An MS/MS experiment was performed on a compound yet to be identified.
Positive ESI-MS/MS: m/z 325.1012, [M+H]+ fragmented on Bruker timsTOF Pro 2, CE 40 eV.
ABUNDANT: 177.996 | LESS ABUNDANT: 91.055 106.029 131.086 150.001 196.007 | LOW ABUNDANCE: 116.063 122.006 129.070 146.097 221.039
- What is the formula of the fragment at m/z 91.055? C7H7+
- Which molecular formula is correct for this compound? C18H16N2O2S
- Which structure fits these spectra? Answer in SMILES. C1c2ccccc2CN(C(=O)c2csc(-c3ccoc3)n2)C1C
- Identified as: 2-[2-(furan-3-yl)-1,3-thiazole-4-carbonyl]-3-methyl-1,2,3,4-tetrahydroisoquinoline
